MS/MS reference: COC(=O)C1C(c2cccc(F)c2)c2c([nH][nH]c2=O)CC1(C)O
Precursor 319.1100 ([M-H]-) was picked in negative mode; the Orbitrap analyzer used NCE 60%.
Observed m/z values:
41.998 8
96.045 2
97.040 100
139.050 41
